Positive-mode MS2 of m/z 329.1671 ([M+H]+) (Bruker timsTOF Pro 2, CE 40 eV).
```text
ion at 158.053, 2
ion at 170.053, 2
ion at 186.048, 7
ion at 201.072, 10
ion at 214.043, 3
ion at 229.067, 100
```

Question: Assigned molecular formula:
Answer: C19H21FN2O2
Question: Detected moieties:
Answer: amide; methoxy; primary amine; benzene ring; piperidine; aryl fluoride
Question: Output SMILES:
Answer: COc1ccc(-c2ccc(C(=O)N3CCCC(N)C3)c(F)c2)cc1
